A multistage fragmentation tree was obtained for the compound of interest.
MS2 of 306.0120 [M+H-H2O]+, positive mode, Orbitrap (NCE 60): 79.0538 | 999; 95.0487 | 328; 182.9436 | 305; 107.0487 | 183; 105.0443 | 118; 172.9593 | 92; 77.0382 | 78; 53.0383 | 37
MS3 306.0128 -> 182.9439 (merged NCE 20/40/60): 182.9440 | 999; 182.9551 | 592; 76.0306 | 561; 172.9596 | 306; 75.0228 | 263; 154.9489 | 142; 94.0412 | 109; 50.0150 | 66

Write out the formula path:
C14H13BrNO2+ -(C7H9NO)-> C7H4BrO+
formula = C14H14BrNO3
smiles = O=C(NCCC(O)c1ccoc1)c1cccc(Br)c1
